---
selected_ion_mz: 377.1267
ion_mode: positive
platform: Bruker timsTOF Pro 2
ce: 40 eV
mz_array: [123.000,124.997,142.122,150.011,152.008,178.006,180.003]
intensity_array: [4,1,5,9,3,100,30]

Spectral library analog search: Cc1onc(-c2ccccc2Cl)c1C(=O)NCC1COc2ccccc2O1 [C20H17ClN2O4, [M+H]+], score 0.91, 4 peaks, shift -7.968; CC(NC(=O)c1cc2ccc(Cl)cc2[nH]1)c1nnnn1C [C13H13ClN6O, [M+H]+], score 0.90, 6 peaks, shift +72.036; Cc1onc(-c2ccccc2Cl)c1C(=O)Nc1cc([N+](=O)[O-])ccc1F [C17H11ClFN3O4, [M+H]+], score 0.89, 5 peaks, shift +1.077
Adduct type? [M+H]+
Possible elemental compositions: C19H21ClN2O4 (+1.2 ppm), C12H18ClF5N6 (-2.0 ppm), C17H26ClFN2S2 (-4.2 ppm), C10H20ClF3N8S (+5.8 ppm), C16H25ClN2O4S (-7.8 ppm); 131 CHNOPSFCl formulas within 10 ppm
Chemical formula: C19H21ClN2O4
functional_groups: ester, amide, benzene ring, indole, morpholine, aryl chloride
Top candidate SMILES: O=C(OCC(=O)N1CCOC2CCCCC21)c1cc2cc(Cl)ccc2[nH]1
What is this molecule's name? 2-(octahydro-2H-1,4-benzoxazin-4-yl)-2-oxoethyl 5-chloro-1H-indole-2-carboxylate
